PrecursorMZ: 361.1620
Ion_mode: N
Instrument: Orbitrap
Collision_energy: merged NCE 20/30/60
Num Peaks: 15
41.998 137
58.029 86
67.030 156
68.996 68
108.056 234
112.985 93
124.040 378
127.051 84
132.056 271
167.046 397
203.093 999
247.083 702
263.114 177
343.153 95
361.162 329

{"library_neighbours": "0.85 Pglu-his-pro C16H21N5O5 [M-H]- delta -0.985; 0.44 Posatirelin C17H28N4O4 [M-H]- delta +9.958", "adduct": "[M-H]-", "formula": "C16H22N6O4", "fragments": "247.083 C11H11N4O3-; 203.093 C10H11N4O-; 167.046 C7H7N2O3-; 132.056 C7H6N3-; 124.040 C6H6NO2-", "diagnostic_ions": "41.998 = cyanate", "class": "Organic acids and derivatives > Carboxylic acids and derivatives > Amino acids, peptides, and analogues", "groups": "amide; lactam; pyrrolidine; imidazole", "name": "protirelin", "smiles": "NC(=O)C1CCCN1C(=O)C(Cc1cnc[nH]1)NC(=O)C1CCC(=O)N1"}
